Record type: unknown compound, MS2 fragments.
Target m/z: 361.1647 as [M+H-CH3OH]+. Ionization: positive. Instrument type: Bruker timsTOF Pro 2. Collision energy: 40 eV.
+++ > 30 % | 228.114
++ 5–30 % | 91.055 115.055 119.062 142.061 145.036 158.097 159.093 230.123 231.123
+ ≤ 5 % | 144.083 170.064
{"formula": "C22H24N4O3", "groups": "ester, amide, methoxy, benzene ring", "smiles": "COC(=O)Cc1ccccc1NC(=O)c1nc(C)n(-c2ccccc2C(C)C)n1"}
